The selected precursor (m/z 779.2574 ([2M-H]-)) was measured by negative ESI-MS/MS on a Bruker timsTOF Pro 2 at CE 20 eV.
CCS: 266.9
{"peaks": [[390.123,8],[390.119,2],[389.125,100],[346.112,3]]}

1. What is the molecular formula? C21H18N4O4
2. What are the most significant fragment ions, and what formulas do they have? 389.125 C21H17N4O4-
